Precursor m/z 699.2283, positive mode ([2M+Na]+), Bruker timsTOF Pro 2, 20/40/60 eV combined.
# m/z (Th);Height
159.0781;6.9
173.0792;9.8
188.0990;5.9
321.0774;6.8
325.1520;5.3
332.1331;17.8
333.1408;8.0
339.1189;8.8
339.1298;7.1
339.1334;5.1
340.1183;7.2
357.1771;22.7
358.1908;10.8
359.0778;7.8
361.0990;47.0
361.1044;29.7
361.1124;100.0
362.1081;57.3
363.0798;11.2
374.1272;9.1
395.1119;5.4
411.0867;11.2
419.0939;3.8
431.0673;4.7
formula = C15H19FN4O2S
name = N-[(5-cyclopropyl-4-methyl-4H-1,2,4-triazol-3-yl)methyl]-1-(2-fluorophenyl)-N-methylmethanesulfonamide
smiles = CN(Cc1nnc(C2CC2)n1C)S(=O)(=O)Cc1ccccc1F
